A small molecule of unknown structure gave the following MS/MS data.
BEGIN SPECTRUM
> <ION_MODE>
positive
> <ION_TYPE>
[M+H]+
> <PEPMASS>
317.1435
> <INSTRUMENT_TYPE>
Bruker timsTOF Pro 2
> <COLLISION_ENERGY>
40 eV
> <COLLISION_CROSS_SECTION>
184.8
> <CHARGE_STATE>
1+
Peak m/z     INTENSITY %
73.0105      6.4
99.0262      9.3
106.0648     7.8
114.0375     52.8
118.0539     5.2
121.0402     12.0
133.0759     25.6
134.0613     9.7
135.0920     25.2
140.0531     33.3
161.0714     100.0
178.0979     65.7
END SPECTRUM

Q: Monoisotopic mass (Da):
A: 316.1358
Q: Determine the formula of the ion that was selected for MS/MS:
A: C16H21N4OS+
Q: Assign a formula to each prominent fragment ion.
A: 178.0979 C9H12N3O+, 161.0714 C9H9N2O+, 114.0375 C5H8NS+
Q: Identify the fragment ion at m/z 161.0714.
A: C9H9N2O+
Q: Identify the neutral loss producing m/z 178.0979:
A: C7H9NS
Q: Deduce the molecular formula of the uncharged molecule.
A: C16H20N4OS
Q: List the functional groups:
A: amide, aniline nitrogen, pyridine, thiazole
Q: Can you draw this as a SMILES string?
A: Cc1nc(C)c(C(C)NC(=O)c2ccc(NC3CC3)nc2)s1
